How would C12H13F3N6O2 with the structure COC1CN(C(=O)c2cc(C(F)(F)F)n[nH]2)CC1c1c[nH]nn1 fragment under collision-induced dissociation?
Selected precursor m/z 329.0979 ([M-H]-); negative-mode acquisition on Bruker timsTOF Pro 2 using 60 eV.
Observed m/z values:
Ion m/z | 65.015 | 87.006 | 108.056 | 135.018 | 135.069 | 228.039
INTENSITY | 0.39 | 0.08 | 0.02 | 1.00 | 0.03 | 0.05
ion | C3HN2- | - | C5H6N3- | C4H2F3N2- | - | C9H5F3N3O-
